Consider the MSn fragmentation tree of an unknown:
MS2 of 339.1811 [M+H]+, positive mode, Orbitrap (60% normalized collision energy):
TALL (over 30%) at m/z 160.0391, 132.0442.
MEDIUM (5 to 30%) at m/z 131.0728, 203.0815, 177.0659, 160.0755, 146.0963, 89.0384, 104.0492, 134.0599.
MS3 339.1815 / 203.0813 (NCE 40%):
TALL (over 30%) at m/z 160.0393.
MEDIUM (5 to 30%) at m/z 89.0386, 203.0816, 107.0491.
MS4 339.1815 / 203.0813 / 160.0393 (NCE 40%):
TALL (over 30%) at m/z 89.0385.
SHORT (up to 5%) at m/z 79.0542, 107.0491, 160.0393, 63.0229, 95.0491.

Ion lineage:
C19H23N4O2+, minus C8H12N2 gives C11H11N2O2+, minus C2H5N gives C9H6NO2+
1. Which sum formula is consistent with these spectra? C19H22N4O2
2. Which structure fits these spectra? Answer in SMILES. CN1CCN(C(=O)c2ccc(CNC(N)=O)cc2)Cc2ccccc21
